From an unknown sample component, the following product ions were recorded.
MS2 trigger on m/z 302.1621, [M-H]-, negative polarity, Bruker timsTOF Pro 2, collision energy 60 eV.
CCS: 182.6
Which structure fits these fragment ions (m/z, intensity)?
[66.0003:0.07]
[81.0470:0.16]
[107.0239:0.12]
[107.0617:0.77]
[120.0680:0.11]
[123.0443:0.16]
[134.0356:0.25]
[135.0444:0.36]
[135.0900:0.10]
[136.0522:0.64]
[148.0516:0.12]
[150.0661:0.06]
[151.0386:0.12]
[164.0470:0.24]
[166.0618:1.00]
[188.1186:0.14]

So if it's [M-H]-, the molecule itself is 302.1621 + 1.0073 = 303.1694 Da.
14 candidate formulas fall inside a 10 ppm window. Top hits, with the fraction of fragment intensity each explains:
C15H21N5O2 -0.5 ppm, 98%
C10H22ClN9 +2.3 ppm, 94%
C12H22FN5O3 -4.3 ppm, 83%
C10H22ClN9 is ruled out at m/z 188.1186, a fragment that C15H21N5O2 explains as C11H14N3-.
Top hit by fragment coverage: C15H21N5O2 [-0.5 ppm, RDBE 8]
Assigned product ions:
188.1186 C11H14N3-, loss of C4H6N2O2
166.0618 C7H8N3O2-, loss of C8H12N2
164.0470 C7H6N3O2-, loss of C8H14N2
151.0386 C6H5N3O2-, loss of C9H15N2
136.0522 C6H6N3O-, loss of C9H14N2O
134.0356 C6H4N3O-, loss of C9H16N2O
107.0617 C6H7N2-, loss of C9H13N3O2
107.0239 C5H3N2O-, loss of C10H17N3O
81.0470 C4H5N2-, loss of C11H15N3O2
So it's COCc1nc(O)cc(N2CCC(c3c[nH]nc3C)CC2)n1, which fits C15H21N5O2.
